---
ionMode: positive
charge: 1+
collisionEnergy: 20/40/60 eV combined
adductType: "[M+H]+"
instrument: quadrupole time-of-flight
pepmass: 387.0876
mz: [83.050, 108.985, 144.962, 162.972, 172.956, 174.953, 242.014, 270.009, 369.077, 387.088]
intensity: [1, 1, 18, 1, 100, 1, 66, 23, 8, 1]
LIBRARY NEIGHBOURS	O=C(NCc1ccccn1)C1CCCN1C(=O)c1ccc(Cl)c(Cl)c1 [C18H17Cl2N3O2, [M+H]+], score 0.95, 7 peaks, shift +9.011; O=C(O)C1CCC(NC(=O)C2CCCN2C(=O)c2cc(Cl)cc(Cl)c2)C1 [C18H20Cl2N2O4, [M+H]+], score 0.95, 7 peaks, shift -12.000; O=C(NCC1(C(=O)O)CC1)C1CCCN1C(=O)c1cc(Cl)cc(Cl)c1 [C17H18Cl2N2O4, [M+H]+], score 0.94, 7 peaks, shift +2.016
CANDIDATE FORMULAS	C17H20Cl2N2O4 (+0.8 ppm), C14H16F2N6OS2 (+2.1 ppm), C14H24FO5PS2 (+4.3 ppm), C14H11FN10OS (-4.9 ppm); 191 CHNOPSFCl formulas within 10 ppm
FORMULA	C17H20Cl2N2O4
PRECURSOR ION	C17H21Cl2N2O4+
FRAGMENTS	369.077 C17H19Cl2N2O3+; 270.009 C12H10Cl2NO2+; 242.014 C11H10Cl2NO+; 172.956 C7H3Cl2O+; 144.962 C6H3Cl2+
NEUTRAL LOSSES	H2O (water) to 369.077
RDBE	8
GROUPS	carboxylic acid, amide, benzene ring, pyrrolidine, aryl chloride
NAME	2-({[1-(3,5-dichlorobenzoyl)pyrrolidin-2-yl]formamido}methyl)butanoic acid
SMILES	O=C(O)C(CC)CNC(=O)C1CCCN1C(=O)c1cc(Cl)cc(Cl)c1
